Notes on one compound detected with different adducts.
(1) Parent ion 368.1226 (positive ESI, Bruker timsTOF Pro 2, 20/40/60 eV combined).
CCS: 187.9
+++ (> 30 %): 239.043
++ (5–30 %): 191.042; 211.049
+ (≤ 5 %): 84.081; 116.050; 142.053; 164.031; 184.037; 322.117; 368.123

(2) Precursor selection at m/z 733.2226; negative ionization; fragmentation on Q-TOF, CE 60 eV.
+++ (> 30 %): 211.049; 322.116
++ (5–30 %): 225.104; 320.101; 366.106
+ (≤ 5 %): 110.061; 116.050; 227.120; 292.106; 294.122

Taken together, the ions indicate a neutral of 367.1153 from 368.1226 as [M+H]+; 367.1149 from 733.2226 as [2M-H]-.
Empirical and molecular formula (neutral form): C17H16F3N3O3. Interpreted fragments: from the [M+H]+ precursor, 239.043 C11H6F3N2O+; 211.049 C10H6F3N2+. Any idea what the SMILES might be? O=C(O)C1CCCCN1C(=O)c1ccc(-n2ccc(C(F)(F)F)n2)cc1.
